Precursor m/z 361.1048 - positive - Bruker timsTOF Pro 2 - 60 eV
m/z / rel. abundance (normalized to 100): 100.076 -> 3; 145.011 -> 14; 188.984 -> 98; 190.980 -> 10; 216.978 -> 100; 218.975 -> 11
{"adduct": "[M+H]+", "neutral_mass": "360.0966", "diagnostic_ions": "100.076 = methylene-morpholinium", "formula": "C18H20N2O2S2", "rdbe": "10", "groups": "amide; tertiary amine; benzene ring; morpholine; thiophene", "smiles": "c12ccccc1c1sc(C(=O)NCCCN3CCOCC3)cc1s2", "name": "N-[3-(morpholin-4-yl)propyl]-3,7-dithiatricyclo[6.4.0.0,2,6]dodeca-1(8),2(6),4,9,11-pentaene-4-carboxamide"}
